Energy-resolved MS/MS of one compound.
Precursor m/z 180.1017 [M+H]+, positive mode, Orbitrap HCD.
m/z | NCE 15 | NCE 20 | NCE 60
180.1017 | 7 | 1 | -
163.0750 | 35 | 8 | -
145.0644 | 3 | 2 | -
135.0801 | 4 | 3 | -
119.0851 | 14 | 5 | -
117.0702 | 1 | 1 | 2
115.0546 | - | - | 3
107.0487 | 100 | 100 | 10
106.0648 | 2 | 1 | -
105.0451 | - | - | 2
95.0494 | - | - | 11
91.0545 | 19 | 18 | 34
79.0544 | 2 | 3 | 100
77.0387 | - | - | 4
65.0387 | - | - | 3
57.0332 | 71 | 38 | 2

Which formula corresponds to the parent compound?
C10H13NO2
Suggested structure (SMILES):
CC(C(=O)O)C(N)c1ccccc1
